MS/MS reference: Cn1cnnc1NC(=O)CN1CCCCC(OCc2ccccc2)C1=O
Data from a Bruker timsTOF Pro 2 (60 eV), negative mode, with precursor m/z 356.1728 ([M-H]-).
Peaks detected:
77.039 / 7; 83.024 / 14; 83.035 / 24; 96.019 / 27; 97.051 / 100; 109.017 / 5;
123.031 / 7; 138.055 / 6
